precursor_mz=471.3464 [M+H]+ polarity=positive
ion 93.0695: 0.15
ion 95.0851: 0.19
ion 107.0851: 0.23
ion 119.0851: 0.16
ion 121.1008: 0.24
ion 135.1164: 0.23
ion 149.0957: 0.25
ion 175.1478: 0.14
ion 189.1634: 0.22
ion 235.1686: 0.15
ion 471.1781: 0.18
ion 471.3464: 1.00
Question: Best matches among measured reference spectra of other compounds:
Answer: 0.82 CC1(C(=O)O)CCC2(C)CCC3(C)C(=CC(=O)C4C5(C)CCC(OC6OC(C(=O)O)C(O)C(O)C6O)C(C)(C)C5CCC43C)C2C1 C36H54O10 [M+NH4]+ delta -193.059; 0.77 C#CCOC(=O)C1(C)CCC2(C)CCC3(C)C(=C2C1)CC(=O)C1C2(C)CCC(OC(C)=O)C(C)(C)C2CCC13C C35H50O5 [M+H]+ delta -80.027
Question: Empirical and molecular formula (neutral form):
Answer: C30H46O4
Question: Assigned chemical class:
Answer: Lipids and lipid-like molecules > Prenol lipids > Triterpenoids
Question: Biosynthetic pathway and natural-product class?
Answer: Terpenoids > Triterpenoids > Oleanane triterpenoids
Question: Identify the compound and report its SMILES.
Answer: CC1(C(=O)O)CCC2(C)CCC3(C)C(=CC(=O)C4C5(C)CCC(O)C(C)(C)C5CCC43C)C2C1
Question: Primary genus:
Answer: Glycyrrhiza
Question: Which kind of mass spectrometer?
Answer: Orbitrap ID-X
Question: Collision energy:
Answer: stepped or merged NCE 20/45/60
